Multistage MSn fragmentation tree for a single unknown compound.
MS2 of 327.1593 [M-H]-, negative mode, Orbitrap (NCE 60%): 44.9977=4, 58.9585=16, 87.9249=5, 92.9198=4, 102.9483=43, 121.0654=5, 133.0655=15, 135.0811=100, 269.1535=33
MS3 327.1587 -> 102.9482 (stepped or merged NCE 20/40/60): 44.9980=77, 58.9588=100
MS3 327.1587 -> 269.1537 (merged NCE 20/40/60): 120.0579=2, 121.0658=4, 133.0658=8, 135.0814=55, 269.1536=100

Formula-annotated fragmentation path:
C20H23O4- -(C2H2O2)-> C18H21O2-
- Best-fit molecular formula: C20H24O4
- Identity: Sobetirome
- What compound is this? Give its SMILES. c1cc(Cc2c(C)cc(OCC(=O)O)cc2C)cc(C(C)C)c1O
